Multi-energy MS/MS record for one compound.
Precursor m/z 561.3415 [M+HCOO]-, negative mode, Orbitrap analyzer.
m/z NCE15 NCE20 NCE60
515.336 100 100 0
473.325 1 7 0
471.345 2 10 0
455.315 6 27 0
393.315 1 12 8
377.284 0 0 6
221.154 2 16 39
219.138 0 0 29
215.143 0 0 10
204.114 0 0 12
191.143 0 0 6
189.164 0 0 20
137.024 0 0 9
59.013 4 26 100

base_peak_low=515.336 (C31H47O6-); base_peak_high=59.013 (C2H3O2-)
Elemental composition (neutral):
C31H48O6
So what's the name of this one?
fusidic acid
Annotated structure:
CC(=O)OC1CC2(C)C(CC(O)C3C4(C)CCC(O)C(C)C4CCC32C)C1=C(CCC=C(C)C)C(=O)O
Isolated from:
Escherichia coli
